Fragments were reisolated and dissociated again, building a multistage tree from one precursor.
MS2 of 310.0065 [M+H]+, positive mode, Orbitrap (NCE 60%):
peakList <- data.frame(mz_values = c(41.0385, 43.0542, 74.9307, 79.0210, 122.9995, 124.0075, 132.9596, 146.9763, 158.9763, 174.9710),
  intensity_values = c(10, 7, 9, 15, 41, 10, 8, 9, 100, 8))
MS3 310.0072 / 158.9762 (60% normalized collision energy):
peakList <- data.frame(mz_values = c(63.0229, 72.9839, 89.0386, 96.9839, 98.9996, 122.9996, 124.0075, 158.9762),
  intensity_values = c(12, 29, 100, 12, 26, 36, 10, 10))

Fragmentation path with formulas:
C11H14Cl2NO3S+, minus C4H9NO3S gives C7H5Cl2+
1. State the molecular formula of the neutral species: C11H13Cl2NO3S
2. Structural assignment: Clc1ccc(C)c(Cl)c1S(=O)(=O)NC(=O)C(C)C
